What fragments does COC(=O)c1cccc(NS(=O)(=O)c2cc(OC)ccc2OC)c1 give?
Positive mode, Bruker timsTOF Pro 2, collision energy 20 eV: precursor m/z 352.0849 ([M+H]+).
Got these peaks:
strong (>30%): 137.060 [C8H9O2+] 138.068 [C8H10O2+] 150.056 [C8H8NO2+] 214.018 [C8H8NO4S+] 320.059 [C15H14NO5S+]
medium (5-30%): 109.065 [C7H9O+] 120.045 [C7H6NO+] 201.023 [C8H9O4S+]
Ion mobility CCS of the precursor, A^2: 180.9
